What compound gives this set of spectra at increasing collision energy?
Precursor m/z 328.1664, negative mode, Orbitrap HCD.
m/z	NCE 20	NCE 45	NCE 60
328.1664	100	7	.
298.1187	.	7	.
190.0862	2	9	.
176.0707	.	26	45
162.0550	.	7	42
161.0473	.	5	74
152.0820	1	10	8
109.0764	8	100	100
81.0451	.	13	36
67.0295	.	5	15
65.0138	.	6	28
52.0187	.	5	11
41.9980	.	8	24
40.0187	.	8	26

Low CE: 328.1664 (C18H22N3O3-) most intense. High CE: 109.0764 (C6H9N2-) most intense.
Q: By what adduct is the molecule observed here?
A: [M-H]-
Q: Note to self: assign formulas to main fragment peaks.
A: 176.0707 C10H10NO2-; 162.0550 C9H8NO2-; 161.0473 C9H7NO2-; 152.0820 C7H10N3O-; 109.0764 C6H9N2-; 67.0295 C3H3N2-; 65.0138 C3HN2-; 52.0187 C3H2N-
Q: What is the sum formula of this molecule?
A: C18H23N3O3
Q: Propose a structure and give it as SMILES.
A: COc1cc2c(cc1OC)C(NC(=O)c1cc(C(C)C)[nH]n1)CC2
